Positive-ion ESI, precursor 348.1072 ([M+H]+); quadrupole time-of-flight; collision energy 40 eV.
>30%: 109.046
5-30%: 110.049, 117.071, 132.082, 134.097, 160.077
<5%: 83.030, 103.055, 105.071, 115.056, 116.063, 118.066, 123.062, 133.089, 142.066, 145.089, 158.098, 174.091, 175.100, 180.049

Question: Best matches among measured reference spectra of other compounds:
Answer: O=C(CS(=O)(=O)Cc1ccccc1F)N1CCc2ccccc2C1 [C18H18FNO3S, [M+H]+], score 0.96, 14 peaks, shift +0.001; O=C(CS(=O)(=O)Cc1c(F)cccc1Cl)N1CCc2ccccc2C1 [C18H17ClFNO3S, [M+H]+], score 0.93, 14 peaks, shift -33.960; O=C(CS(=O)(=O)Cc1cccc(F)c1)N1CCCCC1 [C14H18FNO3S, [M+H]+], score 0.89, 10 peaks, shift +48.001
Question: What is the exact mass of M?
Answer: 347.0991
Question: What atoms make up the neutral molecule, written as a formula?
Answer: C18H18FNO3S
Question: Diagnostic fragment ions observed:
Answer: 109.046 = fluorobenzyl
Question: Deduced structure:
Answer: O=C(CS(=O)(=O)Cc1cccc(F)c1)N1CCc2ccccc2C1
